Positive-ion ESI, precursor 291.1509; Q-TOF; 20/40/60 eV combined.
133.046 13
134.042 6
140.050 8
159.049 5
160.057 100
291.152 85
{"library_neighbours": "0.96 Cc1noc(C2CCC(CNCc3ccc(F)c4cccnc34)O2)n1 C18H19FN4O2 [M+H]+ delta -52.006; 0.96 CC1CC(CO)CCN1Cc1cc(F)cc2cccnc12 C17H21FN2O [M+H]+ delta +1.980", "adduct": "[M+H]+", "neutral_mass": "290.1431", "formula": "C16H19FN2O2", "precursor_ion": "C16H20FN2O2+", "rdbe": "8", "groups": "alcohol; methoxy; tertiary amine; benzene ring; pyridine; pyrrolidine; aryl fluoride", "name": "[(2S,4R)-1-[(6-fluoroquinolin-8-yl)methyl]-4-methoxypyrrolidin-2-yl]methanol", "smiles": "COC1CC(CO)N(Cc2cc(F)cc3cccnc23)C1"}
